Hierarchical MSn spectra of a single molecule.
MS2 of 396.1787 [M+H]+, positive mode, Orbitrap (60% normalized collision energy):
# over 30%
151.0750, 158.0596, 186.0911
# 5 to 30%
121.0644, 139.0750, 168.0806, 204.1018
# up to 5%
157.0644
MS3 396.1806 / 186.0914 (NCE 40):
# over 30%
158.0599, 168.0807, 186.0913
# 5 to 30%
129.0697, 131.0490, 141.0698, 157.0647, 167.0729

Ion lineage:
C23H26NO5+, minus C11H14O4 gives C12H12NO+
formula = C23H25NO5
smiles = O=C(CCc1ccc(OC)cc1OC)N1CCCC2(C1)OC(=O)c1ccccc12
